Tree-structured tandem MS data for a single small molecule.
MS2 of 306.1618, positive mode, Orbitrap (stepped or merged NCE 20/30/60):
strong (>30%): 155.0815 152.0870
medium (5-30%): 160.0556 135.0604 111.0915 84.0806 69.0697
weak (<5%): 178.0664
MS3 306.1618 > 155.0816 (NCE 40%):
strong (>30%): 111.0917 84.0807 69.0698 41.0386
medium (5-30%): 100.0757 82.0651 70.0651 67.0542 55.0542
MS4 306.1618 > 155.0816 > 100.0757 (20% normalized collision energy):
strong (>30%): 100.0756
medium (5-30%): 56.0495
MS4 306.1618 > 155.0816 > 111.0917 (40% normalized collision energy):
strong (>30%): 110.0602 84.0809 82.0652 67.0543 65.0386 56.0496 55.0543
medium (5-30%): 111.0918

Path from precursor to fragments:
C16H21FN3O2+ -(C9H10FN)-> C7H11N2O2+ -(C2HNO)-> C5H10NO+
C16H21FN3O2+ -(C9H10FN)-> C7H11N2O2+ -(CO2)-> C6H11N2+
1. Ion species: [M+H]+
2. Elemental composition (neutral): C16H20FN3O2
3. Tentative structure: O=C1NCCCCC1NC(=O)N1CCc2c(F)cccc2C1
